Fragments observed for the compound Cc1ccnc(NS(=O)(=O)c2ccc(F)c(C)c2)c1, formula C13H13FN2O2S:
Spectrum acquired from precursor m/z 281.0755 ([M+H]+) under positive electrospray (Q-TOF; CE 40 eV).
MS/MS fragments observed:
80.050 | 38; 81.058 | 32; 83.030 | 8; 92.050 | 3; 107.061 | 2; 108.069 | 100; 109.046 | 51; 137.052 | 3; 200.075 | 8; 214.091 | 3; 215.099 | 25
